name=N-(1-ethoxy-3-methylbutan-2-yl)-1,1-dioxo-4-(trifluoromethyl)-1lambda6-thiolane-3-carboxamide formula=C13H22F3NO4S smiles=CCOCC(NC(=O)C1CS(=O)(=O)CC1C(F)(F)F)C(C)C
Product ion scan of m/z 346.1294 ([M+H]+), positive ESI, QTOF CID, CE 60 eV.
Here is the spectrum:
Mz <- c(77.021, 86.097, 96.045, 103.036, 120.992, 121.026, 128.031, 148.987)
i <- c(64, 50, 40, 82, 100, 49, 58, 74)
assignment <- c("C3H3F2+", "C5H12N+", "C5H6NO+", "C5H5F2+", NA, "C5H4F3+", NA, NA)
